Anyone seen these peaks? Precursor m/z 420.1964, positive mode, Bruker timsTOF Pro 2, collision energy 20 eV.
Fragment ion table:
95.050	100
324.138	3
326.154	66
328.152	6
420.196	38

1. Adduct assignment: [M+H]+
2. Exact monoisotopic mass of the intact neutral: 419.1879
3. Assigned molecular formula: C21H29N3O4S
4. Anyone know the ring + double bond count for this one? 9
5. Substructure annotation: amide, tertiary amine, sulfonamide, benzene ring, furan
6. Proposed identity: 1-acetyl-N-[2-(dimethylamino)ethyl]-N-[(5-methylfuran-2-yl)methyl]-1,2,3,4-tetrahydroquinoline-6-sulfonamide
7. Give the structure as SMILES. C(CN(C)C)N(Cc1ccc(C)o1)S(=O)(=O)c1ccc2c(c1)CCCN2C(C)=O
